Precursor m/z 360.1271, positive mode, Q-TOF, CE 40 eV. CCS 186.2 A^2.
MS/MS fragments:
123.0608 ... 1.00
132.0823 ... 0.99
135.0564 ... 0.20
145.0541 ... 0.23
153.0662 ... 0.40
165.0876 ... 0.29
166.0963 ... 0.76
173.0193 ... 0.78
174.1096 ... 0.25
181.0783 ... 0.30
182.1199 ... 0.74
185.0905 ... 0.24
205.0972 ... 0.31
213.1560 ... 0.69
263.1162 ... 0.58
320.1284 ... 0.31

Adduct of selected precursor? [M+H]+
Determine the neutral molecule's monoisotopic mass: 359.1203
Possible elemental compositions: C16H22FNO5S (-1.2 ppm), C9H23Cl2N9S (+6.7 ppm), C16H17N5O5 (-8.8 ppm); 85 CHNOPSFCl formulas within 10 ppm
What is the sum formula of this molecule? C16H22FNO5S
Major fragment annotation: 181.0783 C6H15NO3S+, 123.0608 C8H8F+
Identify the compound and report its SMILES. O=S(=O)(Cc1ccc(C)cc1F)NCC(C(=O)O)C1CCOCC1
What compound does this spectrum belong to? 3-[(2-fluoro-4-methylphenyl)methanesulfonamido]-2-(oxan-4-yl)propanoic acid
